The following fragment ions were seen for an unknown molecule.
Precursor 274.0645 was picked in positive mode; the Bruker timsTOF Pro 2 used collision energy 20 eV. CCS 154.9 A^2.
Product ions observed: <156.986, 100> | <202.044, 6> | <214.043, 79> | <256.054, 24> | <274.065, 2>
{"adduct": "[M+H]+", "neutral_mass": "273.0568", "precursor_ion": "C12H14ClFNO3+", "fragments": "256.054 C12H12ClFNO2+, 214.043 C10H10ClFNO+, 156.986 C7H3ClFO+", "neutral_losses": "H2O (water) to 256.054; C2H4O2 (acetic acid) to 214.043", "formula": "C12H13ClFNO3", "rdbe": "6", "groups": "carboxylic acid, amide, benzene ring, aryl fluoride, aryl chloride", "smiles": "CCN(CCC(=O)O)C(=O)c1cc(Cl)ccc1F"}
